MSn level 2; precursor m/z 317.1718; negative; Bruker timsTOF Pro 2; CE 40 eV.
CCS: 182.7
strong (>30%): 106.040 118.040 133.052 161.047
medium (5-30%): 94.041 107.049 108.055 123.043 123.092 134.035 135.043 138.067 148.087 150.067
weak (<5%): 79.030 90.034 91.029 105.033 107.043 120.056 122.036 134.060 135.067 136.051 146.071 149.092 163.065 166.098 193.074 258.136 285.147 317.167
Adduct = [M-H]-
Neutral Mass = 318.1804
Precursor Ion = C15H21N6O2-
Fragments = 161.047 C7H5N4O-, 118.040 C6H4N3-, 106.040 C5H4N3-
Formula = C15H22N6O2
Rdbe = 8
Groups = amide; methoxy; pyrrolidine; pyrazole
Smiles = COC1CC(c2ncn[nH]2)N(C(=O)c2cc(C(C)C)nn2C)C1
